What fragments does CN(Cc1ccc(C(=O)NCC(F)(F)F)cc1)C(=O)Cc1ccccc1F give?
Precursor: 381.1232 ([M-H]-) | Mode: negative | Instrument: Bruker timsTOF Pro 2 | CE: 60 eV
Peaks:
strong (>30%): 65.9991 68.9972 76.0012 [C2F2N-] 103.9961 109.0469 131.0375 [C8H5NO-] 146.0620 169.0406 [C10H5N2O-]
